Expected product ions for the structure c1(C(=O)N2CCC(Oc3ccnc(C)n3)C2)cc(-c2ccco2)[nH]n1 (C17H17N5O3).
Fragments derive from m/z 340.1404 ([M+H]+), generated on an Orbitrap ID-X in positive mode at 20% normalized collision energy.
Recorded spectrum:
- Abundant, > 30 %: 179.0450 230.0923 [C12H12N3O2+]
- Less abundant, 5–30 %: 70.0649 [C4H8N+] 111.0550 [C5H7N2O+] 340.1400 [C17H18N5O3+]
